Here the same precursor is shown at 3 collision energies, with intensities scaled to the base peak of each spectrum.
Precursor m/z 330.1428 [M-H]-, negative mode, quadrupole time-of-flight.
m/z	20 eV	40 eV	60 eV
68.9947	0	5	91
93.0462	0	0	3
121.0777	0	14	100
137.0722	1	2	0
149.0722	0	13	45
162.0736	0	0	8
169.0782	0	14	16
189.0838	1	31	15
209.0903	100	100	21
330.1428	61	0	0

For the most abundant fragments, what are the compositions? 209.0903 C8H12F3N2O-, 169.0782 C8H10FN2O-, 149.0722 C8H9N2O-, 68.9947 CF3-
MolecularFormula: C15H20F3N3O2
Name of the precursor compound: 1-[(3-hydroxy-6-methylpyridin-2-yl)methyl]-N-(2,2,2-trifluoroethyl)piperidine-3-carboxamide
Structure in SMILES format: Cc1ccc(O)c(CN2CCCC(C(=O)NCC(F)(F)F)C2)n1
